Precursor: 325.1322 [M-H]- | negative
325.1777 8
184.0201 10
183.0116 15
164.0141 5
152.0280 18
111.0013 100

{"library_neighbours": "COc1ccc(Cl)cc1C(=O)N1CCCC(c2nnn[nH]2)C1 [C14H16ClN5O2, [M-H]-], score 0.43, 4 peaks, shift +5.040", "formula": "C16H23ClN2O3", "smiles": "COCC(NC(=O)NCC1CCOCC1)c1ccc(Cl)cc1", "instrument": "Bruker timsTOF Pro 2", "collision_energy": "40 eV", "ccs": "182.8"}
